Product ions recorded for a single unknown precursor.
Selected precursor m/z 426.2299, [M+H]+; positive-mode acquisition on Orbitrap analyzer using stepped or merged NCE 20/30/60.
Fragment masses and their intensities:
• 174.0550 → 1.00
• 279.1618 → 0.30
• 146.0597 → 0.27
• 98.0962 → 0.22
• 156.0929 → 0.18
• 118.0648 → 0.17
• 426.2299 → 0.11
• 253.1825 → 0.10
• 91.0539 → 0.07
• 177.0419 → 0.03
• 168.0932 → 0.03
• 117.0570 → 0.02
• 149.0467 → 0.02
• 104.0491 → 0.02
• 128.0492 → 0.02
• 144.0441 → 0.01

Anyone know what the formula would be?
C23H28FN5O2
SMILES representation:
CCc1ncnc(N(C)CC2CCN(C(=O)c3[nH]c4ccccc4c3OC)CC2)c1F
